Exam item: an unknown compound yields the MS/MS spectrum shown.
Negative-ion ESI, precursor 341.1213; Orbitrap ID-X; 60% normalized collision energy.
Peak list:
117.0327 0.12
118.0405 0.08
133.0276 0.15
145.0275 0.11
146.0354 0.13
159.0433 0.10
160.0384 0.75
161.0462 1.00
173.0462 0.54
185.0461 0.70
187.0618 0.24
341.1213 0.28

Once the [M-H]- adduct is accounted for, M = 341.1213 + 1.0073 = 342.1286 Da.
Taking C18H16F2N4O from the 32 candidates at 5 ppm (-1.9 ppm error, RDBE 12).
Major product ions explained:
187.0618 C9H7N4O-, loss of C9H8F2
185.0461 C9H5N4O-, loss of C9H10F2
173.0462 C8H5N4O-, loss of C10H10F2
161.0462 C7H5N4O-, loss of C11H10F2
160.0384 C7H4N4O-, loss of C11H11F2
This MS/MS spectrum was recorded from O=c1[nH]cnc2c(N3CCC(c4ccc(F)c(F)c4)CC3)nccc12, which has the formula C18H16F2N4O.
